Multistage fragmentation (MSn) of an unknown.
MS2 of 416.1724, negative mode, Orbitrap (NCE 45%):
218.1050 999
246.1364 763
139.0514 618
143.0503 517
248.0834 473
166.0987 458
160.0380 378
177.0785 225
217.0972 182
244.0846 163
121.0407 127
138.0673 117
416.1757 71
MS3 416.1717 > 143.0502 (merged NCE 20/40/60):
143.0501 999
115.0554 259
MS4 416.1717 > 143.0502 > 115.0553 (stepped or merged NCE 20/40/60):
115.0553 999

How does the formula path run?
C23H22N5O3- -(C13H15N5O2)-> C10H7O- -(CO)-> C9H7-
- Adduct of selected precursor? [M-H]-
- Give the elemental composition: C23H23N5O3
- Compound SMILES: CCOc1ccc2ccccc2c1C(=O)Nc1cc(C)nn1-c1nc(=O)cc(CC)[nH]1
